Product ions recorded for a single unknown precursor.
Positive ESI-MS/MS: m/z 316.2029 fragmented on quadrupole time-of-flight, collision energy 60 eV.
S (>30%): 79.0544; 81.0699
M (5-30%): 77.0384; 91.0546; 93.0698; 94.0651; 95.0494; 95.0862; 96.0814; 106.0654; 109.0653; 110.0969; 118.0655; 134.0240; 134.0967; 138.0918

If [M+H]+ is correct, the neutral compound is 316.2029 - 1.0073 = 315.1956 Da.
19 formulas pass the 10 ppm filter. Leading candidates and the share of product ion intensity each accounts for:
C15H26FN3O3 -0.6 ppm, 95%
C18H25N3O2 +3.0 ppm, 100%
C11H22FN9O +7.9 ppm, 97%
Candidate C18H25N3O2 preferred (+3.0 ppm, RDBE 8); candidates such as C11H22FN9O achieve the same coverage only with more heteroatom kinds.
Consistent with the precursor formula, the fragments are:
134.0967 C9H12N+, loss of C9H14N2O2
110.0969 C7H12N+, loss of C11H14N2O2
109.0653 C7H9O+, loss of C11H17N3O
106.0654 C7H8N+, loss of C11H18N2O2
96.0814 C6H10N+, loss of C12H16N2O2
94.0651 C6H8N+, loss of C12H18N2O2
81.0699 C6H9+, loss of C12H17N3O2
79.0544 C6H7+, loss of C12H19N3O2
77.0384 C6H5+, loss of C12H21N3O2; phenyl
Substructure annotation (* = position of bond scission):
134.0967 *N1c2ccccc2CC1C
110.0969 *CNC1CCCCC1*
109.0653 *C(=O)C1CCCCC1*
96.0814 *NC1CCCCC1*
Confirmed: CC1Cc2ccccc2N1C(=O)CNC1CCCCC1C(N)=O (C18H25N3O2).
